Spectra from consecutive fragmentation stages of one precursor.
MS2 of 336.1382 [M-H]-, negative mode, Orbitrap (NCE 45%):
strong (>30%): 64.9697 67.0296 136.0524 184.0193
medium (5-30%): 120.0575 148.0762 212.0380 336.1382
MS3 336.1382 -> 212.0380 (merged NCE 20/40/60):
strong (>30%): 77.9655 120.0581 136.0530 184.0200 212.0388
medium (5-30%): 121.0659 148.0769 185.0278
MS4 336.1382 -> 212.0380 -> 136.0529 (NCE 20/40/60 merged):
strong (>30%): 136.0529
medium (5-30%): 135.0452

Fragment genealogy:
C16H22N3O3S- -(C7H12N2)-> C9H10NO3S-
Question: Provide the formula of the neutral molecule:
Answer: C16H23N3O3S
Question: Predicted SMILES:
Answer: c1(C)c(OCC)ccc(S(=O)(=O)NCCCn2ccnc2)c1C
